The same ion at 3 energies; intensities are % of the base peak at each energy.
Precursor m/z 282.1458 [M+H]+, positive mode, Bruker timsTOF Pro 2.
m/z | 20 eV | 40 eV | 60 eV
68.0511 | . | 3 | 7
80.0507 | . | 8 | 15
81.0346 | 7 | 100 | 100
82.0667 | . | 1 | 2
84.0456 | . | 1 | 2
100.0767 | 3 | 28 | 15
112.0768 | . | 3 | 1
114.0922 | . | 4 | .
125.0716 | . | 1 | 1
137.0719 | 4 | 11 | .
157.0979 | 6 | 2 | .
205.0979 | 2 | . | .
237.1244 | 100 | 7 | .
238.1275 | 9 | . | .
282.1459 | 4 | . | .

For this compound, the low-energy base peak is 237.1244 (C12H17N2O3+) and the high-energy base peak is 81.0346 (C5H5O+).
Top-ranked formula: C13H19N3O4. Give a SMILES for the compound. COC1CC(C(N)=O)N(CC(=O)NCc2ccco2)C1. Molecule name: (2S,4S)-1-({[(furan-2-yl)methyl]carbamoyl}methyl)-4-methoxypyrrolidine-2-carboxamide.
